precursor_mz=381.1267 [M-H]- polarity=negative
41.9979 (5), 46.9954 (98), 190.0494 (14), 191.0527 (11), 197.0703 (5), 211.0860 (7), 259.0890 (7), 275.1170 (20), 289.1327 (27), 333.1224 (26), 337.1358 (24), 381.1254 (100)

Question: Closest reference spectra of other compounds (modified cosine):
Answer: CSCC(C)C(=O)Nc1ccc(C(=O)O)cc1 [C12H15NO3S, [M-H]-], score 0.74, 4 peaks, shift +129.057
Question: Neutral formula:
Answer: C21H22N2O3S
Question: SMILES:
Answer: S(C)CCC(NC(=O)c1ccc2ccn(Cc3ccccc3)c2c1)C(=O)O
Question: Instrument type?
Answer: Orbitrap ID-X
Question: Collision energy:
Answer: merged NCE 20/30/60
